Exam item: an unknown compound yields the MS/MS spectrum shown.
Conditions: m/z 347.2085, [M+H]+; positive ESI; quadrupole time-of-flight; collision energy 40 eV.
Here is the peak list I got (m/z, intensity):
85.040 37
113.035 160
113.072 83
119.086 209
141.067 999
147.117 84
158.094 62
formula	C18H26N4O3
smiles	Cc1ccc(CC(C)NC(=O)NCCCN2C(=O)CNC2=O)c(C)c1
name	1-[1-(2,4-dimethylphenyl)propan-2-yl]-3-[3-(2,5-dioxoimidazolidin-1-yl)propyl]urea
